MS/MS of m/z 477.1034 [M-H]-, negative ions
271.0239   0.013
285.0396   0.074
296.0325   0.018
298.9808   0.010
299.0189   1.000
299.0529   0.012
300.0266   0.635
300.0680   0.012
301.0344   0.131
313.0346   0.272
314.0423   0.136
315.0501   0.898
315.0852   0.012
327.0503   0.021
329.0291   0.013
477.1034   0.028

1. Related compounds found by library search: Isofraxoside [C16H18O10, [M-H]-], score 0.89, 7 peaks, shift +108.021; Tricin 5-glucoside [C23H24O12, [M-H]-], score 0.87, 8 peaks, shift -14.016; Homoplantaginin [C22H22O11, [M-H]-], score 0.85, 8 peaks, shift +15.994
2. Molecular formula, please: C22H22O12
3. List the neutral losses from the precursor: C6H10O5 (an anhydrohexose) to 315.0501
4. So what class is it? Phenylpropanoids and polyketides > Flavonoids
5. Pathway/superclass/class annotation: Shikimates and Phenylpropanoids > Flavonoids > Flavones
6. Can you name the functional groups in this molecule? phenol; alcohol; methoxy; glycoside; benzene ring
7. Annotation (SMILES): C1(Oc2cc3oc(-c4ccc(O)c(O)c4)cc(=O)c3c(O)c2OC)OC(CO)C(O)C(O)C1O
8. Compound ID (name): Nepitrin
9. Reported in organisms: Salvia rosmarinus, Pentanema britannicum, Salvia officinalis, Salvia tomentosa and others
10. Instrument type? Orbitrap ID-X
11. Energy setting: NCE 45
